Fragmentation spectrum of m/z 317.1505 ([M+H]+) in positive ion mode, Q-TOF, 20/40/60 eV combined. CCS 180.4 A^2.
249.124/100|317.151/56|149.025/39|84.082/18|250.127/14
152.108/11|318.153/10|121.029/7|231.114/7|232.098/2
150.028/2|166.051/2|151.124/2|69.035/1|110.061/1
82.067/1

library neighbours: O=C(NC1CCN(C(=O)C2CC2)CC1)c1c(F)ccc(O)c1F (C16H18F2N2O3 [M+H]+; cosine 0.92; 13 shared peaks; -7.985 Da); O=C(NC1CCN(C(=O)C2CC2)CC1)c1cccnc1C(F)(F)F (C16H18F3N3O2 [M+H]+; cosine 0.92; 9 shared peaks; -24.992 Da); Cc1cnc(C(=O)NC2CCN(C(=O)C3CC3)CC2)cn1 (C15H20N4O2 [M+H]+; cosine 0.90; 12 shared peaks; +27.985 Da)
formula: C17H20N2O4
fragments: 249.124 C13H17N2O3+; 152.108 C9H14NO+; 149.025 C8H5O3+; 121.029 C7H5O2+; 84.082 C5H10N+
smiles: O=C(O)c1ccc(C(=O)NC2CCN(C(=O)C3CC3)CC2)cc1
